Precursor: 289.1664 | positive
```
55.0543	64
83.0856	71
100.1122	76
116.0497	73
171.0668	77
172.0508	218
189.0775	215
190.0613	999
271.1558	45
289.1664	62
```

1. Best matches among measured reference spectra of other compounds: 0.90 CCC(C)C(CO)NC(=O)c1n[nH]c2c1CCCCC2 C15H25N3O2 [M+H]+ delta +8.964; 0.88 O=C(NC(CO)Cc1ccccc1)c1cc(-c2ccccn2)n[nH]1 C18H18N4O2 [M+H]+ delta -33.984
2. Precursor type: [M+H]+
3. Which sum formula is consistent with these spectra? C15H20N4O2
4. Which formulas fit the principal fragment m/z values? 189.0775 C9H9N4O+, 172.0508 C9H6N3O+, 171.0668 C9H7N4+
5. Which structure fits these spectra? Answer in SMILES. CCC(C)C(CO)NC(=O)c1cc(-c2ccccn2)n[nH]1
6. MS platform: Orbitrap ID-X
7. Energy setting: NCE 30
